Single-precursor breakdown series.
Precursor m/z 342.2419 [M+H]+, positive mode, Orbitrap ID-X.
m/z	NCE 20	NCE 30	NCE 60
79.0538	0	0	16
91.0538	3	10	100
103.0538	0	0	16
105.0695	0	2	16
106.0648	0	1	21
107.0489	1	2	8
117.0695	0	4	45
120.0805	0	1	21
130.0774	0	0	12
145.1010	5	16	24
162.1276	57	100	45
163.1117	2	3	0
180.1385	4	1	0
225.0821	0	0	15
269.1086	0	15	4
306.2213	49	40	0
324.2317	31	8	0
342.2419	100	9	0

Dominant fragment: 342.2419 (C22H32NO2+) at low energy, 91.0538 (C7H7+) at high energy.
Which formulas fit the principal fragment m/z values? 324.2317 C22H30NO+, 306.2213 C22H28N+, 162.1276 C11H16N+, 145.1010 C11H13+, 130.0774 C10H10+, 120.0805 C8H10N+, 117.0695 C9H9+, 106.0648 C7H8N+
What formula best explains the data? C22H31NO2
Output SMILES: CCCC(NC(CCC)C(O)c1ccccc1)C(O)c1ccccc1
